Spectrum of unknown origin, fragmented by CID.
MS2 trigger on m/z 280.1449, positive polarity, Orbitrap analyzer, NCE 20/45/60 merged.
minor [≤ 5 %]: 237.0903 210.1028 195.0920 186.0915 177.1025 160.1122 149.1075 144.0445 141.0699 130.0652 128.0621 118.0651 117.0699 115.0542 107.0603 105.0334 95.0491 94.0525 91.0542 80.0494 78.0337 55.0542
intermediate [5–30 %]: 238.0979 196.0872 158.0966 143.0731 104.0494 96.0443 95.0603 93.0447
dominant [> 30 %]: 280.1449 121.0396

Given [M+H]+, one obtains M = 280.1449 - 1.0073 = 279.1376 Da.
With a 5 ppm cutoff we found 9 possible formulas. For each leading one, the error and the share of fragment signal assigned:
C17H17N3O +1.7 ppm, 100%
C14H18FN3O2 -2.4 ppm, 85%
C7H15F2N9O +3.1 ppm, 67%
C15H22NO2P -4.3 ppm, 47%
C16H22ClNO -4.9 ppm, 44%
Note: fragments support C17H17N3O best. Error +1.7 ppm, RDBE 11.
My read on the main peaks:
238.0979 C14H12N3O+, loss of propene (C3H6)
237.0903 C14H11N3O+, loss of C3H7
121.0396 C6H5N2O+, loss of C11H13N
107.0603 C6H7N2+, loss of C11H11NO
95.0603 C5H7N2+, loss of C12H11NO
94.0525 C5H6N2+, loss of C12H12NO
93.0447 C5H5N2+, loss of C12H13NO
78.0337 C5H4N+, loss of C12H14N2O
Possible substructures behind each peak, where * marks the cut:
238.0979 *c1c(-c2ccccc2)[nH]n(-c2ccccn2)c1=O
237.0903 *c1c(-c2ccccc2)[nH]n(-c2ccccn2)c1=O
121.0396 *c1[nH]n(*)c(=O)c1CCC
78.0337 *c1ccccn1
In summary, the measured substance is CCCc1c(-c2ccccc2)[nH]n(-c2ccccn2)c1=O, of composition C17H17N3O.
